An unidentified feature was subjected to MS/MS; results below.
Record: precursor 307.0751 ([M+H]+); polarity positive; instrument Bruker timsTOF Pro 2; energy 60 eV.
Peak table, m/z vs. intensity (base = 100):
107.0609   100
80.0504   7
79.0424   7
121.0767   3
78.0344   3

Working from [M+H]+: M = 307.0751 - 1.0073 = 306.0678 Da.
71 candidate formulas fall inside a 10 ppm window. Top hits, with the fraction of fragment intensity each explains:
C14H14N2O4S +1.3 ppm, 100%
C17H11ClN4 +2.0 ppm, 100%
C15H10N6S -3.1 ppm, 100%
C14H14N2O4S and C17H11ClN4 explain the fragments about equally well. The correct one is C14H14N2O4S (+1.3 ppm, RDBE 9).
With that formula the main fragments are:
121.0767 C7H9N2+, loss of C7H6O4S
107.0609 C6H7N2+, loss of C8H8O4S
80.0504 C5H6N+, loss of C9H9NO4S
79.0424 C5H5N+, loss of C9H10NO4S
Fragment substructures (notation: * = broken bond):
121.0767 *N(CC)c1cccnc1
107.0609 *CN(*)c1cccnc1
80.0504 *c1cccnc1
79.0424 *c1cccnc1
Name: N-ethyl-N-(pyridin-3-yl)-1,3-dioxaindane-5-sulfonamide; Formula: C14H14N2O4S; SMILES: CCN(c1cccnc1)S(=O)(=O)c1ccc2c(c1)OCO2
